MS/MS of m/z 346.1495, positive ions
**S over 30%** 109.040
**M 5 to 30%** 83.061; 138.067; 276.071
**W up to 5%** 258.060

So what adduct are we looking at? [M+H]+. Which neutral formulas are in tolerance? C14H18F3N5O2 (+2.8 ppm), C19H21ClFN3 (+4.1 ppm), C12H23N7OS2 (+4.8 ppm), C15H24ClN3O4 (-9.6 ppm); 57 CHNOPSFCl formulas within 10 ppm. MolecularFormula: C14H18F3N5O2. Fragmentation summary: 276.071 C9H9F3N5O2+, 83.061 C4H7N2+. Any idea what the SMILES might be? CCC(CC)n1ncc(C(=O)NCc2noc(C(F)(F)F)n2)c1C. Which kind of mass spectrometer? Bruker timsTOF Pro 2. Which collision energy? 40 eV. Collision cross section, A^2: 183.7.
